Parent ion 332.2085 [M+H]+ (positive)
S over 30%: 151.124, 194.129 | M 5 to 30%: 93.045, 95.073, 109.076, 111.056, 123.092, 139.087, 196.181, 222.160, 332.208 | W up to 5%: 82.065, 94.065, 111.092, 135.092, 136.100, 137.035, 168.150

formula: C17H25N5O2
precursor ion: C17H26N5O2+
fragments: 194.129 C10H16N3O+, 151.124 C9H15N2+, 139.087 C7H11N2O+, 123.092 C7H11N2+, 111.056 C5H7N2O+, 109.076 C6H9N2+, 95.073 C6H9N+, 93.045 C5H5N2+
smiles: CCOc1ncccc1NC(=O)NC(C)Cc1c(C)nn(C)c1C
name: 1-(2-ethoxypyridin-3-yl)-3-[1-(1,3,5-trimethyl-1H-pyrazol-4-yl)propan-2-yl]urea
instrument: Bruker timsTOF Pro 2
collision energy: stepped 20/40/60 eV
ccs: 177.5
